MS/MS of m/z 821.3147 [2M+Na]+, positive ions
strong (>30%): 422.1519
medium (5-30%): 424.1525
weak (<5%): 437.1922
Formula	C21H25N3O3S
Instrument	Bruker timsTOF Pro 2
Collision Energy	60 eV
Ccs	279.5
